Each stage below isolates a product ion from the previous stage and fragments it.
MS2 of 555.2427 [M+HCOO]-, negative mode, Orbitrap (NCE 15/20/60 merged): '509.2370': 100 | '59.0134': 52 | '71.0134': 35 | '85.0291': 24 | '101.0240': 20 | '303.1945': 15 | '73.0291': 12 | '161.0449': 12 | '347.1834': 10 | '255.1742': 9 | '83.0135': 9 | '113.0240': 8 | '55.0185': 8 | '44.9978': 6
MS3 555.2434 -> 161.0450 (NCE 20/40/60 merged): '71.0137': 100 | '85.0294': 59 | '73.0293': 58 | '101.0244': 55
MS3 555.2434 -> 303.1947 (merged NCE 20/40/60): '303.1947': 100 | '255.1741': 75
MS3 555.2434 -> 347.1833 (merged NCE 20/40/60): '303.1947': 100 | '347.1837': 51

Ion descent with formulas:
C27H39O12- -(C21H30O7)-> C6H9O5-
C27H39O12- -(C8H12O9)-> C19H27O3-
Formula: C26H38O10
Class: Prenol lipids / Terpene glycosides
Smiles: C=C1CCC2C(C)(COC3OC(CO)C(O)C(O)C3O)C(O)CCC2(C)C1C(=O)CC1=CCOC1=O
